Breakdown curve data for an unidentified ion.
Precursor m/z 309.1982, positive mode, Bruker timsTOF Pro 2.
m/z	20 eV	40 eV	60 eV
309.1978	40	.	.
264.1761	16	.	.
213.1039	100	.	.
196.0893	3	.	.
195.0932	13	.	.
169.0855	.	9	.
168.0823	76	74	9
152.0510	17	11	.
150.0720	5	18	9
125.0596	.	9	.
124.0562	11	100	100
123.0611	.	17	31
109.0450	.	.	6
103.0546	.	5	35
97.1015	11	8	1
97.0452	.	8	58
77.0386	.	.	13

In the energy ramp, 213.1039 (C10H14FN2O2+) starts as the base peak and 124.0562 (C7H7FN+) ends as it.
State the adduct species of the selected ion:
[M+H]+
Assigned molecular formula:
C17H25FN2O2
Can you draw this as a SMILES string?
CC1CCCCC1OCCNC(C(N)=O)c1ccc(F)cc1
